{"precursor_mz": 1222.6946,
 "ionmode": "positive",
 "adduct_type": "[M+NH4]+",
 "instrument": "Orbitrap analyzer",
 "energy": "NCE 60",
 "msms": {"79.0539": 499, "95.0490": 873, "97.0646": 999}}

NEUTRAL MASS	1204.6605
FORMULA	C60H100O24
CLASS	Lipids and lipid-like molecules > Steroids and steroid derivatives > Steroidal glycosides
SMILES	CC=C(C)C(=O)OC(C)C1CCC2(O)C3CCC4CC(OC5CC(OC)C(OC6CC(OC)C(OC7CC(OC)C(OC8OC(C)C(OC9OC(CO)C(O)C(O)C9O)C(OC)C8O)C(C)O7)C(C)O6)C(C)O5)CCC4(C)C3C(O)C(O)C12C
